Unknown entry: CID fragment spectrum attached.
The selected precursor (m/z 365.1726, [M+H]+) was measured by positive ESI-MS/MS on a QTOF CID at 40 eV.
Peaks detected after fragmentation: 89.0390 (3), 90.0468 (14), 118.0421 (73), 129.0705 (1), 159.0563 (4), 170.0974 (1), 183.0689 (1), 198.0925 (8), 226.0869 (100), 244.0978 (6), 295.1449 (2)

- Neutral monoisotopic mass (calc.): 364.1648
- Parent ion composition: C19H21N6O2+
- Assign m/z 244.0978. C17H12N2+
- Anyone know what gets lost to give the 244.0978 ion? C2H9N4O2
- Molecular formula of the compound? C19H20N6O2
- Total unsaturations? 13
- SMILES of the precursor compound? c1(OCc2cccc(C(=O)N3CCCC3c3nnn[nH]3)c2)ccc(C)nc1
